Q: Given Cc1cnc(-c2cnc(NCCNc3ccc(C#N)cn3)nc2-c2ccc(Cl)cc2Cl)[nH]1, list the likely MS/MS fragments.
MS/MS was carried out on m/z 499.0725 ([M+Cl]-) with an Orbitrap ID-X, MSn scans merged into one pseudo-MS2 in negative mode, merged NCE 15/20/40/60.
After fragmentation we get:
91.030 4.6
118.041 20.7
255.043 21.8
282.054 71.1
285.002 3.9
427.117 100.0
463.094 6.7
499.071 23.9
